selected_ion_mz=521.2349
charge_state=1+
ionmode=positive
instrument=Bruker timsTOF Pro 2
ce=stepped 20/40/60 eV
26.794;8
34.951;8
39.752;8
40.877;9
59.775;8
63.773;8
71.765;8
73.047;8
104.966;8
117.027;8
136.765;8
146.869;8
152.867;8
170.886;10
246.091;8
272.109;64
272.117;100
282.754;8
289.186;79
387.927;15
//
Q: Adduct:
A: [2M+Na]+
Q: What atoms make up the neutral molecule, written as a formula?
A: C11H15N5O2
Q: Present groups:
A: amide
Q: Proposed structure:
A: NC(=O)c1[nH]nnc1NC(=O)CC1C=CCCC1
